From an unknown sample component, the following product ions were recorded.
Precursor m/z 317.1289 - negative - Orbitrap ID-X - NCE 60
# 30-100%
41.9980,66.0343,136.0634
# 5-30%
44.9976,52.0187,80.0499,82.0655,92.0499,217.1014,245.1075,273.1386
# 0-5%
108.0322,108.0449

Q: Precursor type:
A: [M-H]-
Q: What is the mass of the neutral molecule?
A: 318.1368
Q: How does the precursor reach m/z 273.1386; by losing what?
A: CO2
Q: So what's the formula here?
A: C20H18N2O2
Q: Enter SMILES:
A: O=C(Nc1onc2c1CCCC2)c1ccc(-c2ccccc2)cc1
